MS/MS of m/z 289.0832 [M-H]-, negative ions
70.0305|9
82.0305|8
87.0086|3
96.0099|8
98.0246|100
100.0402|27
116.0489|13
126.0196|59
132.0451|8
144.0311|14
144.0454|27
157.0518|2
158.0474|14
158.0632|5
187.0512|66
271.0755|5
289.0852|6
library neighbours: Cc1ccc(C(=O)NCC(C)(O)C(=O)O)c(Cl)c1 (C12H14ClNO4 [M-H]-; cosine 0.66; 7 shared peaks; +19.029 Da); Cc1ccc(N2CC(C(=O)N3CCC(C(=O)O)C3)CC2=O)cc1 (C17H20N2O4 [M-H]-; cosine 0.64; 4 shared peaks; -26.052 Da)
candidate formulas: C14H14N2O5 (+0.7 ppm), C14H20ClFOS (-0.9 ppm), C17H19ClS (+3.0 ppm), C10H21F2O3PS (-4.2 ppm), C9H15ClF4N4 (-5.7 ppm); 45 CHNOPSFCl formulas within 10 ppm
formula: C14H14N2O5
smiles: CC(O)(CNC(=O)c1cc(-c2ccccc2)no1)C(=O)O
instrument: Bruker timsTOF Pro 2
collision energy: 40 eV
ccs: 170.5
